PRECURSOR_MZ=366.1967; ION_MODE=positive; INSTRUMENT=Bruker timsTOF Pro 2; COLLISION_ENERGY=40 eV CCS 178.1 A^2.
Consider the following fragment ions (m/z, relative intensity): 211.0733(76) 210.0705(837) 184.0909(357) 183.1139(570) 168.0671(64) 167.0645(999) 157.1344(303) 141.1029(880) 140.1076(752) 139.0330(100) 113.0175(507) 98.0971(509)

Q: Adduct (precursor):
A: [M+H]+
Q: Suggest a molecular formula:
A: C17H27N5O2S
Q: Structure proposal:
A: c1(N2CCC(NC(=O)NCC3CCCN(C(C)=O)C3)CC2)nccs1
